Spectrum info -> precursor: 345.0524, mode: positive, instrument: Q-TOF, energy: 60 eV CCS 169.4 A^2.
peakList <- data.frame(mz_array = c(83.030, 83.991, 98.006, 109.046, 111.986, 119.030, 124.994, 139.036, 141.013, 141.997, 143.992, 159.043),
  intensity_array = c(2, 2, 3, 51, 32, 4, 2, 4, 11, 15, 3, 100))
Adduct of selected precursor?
[M+H]+
Formula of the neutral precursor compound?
C14H11F3N2O3S
Which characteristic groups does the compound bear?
carboxylic acid, amide, benzene ring, thiazole, trifluoromethyl
Deduced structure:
O=C(Cc1ccccc1C(F)(F)F)NCc1nc(C(=O)O)cs1
Exam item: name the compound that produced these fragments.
2-({2-[2-(trifluoromethyl)phenyl]acetamido}methyl)-1,3-thiazole-4-carboxylic acid
